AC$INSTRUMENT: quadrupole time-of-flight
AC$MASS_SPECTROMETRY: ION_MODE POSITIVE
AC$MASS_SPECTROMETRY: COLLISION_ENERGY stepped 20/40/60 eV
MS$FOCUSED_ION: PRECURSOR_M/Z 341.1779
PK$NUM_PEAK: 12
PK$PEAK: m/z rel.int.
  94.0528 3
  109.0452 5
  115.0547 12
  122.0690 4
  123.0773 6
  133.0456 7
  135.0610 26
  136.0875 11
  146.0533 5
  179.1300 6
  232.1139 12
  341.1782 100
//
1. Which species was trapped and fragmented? [M+H]+
2. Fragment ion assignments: 232.1139 C14H15FNO+; 135.0610 C9H8F+; 115.0547 C9H7+
3. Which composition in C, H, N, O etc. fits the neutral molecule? C19H21FN4O
4. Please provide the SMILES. Cc1nccc(N2CCN(C(=O)C3(c4cccc(F)c4)CC3)CC2)n1
